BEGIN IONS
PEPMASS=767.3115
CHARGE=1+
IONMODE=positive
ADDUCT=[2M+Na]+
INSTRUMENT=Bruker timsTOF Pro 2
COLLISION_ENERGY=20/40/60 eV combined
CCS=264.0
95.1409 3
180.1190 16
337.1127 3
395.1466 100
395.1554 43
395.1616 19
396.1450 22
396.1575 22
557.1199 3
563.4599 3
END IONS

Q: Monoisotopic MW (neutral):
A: 372.1620
Q: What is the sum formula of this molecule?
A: C19H24N4O2S
Q: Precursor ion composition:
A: C38H48N8NaO4S2+
Q: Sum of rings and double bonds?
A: 10
